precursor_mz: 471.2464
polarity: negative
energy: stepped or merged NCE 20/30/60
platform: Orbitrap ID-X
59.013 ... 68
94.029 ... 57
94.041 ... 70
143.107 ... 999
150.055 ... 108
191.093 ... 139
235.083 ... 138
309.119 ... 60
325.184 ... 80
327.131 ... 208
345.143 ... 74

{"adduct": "[M-H]-", "candidate_formulas": "C21H36N4O8 (+0.8 ppm), C21H35F2N6O2P (+2.0 ppm), C20H40O12 (+3.6 ppm); 75 CHNOPSFCl formulas within 5 ppm", "formula": "C21H36N4O8", "precursor_ion": "C21H35N4O8-", "fragments": "345.143 C13H21N4O7-; 327.131 C13H19N4O6-; 235.083 C10H11N4O3-; 191.093 C8H15O5-; 143.107 C8H15O2-; 94.041 C4H4N3-; 59.013 C2H3O2-", "diagnostic_ions": "143.107 = fatty acyl carboxylate 8:0, 59.013 = acetate or sugar cross-ring ion", "class": "Fatty acid esters", "groups": "carboxylic acid; ester; amide; alcohol; methoxy; guanidine", "smiles": "CCCCCCCC(=O)OCC(O)C(OC)C1OC(C(=O)O)=CC(N=C(N)N)C1NC(C)=O", "name": "Laninamivir octanoate"}
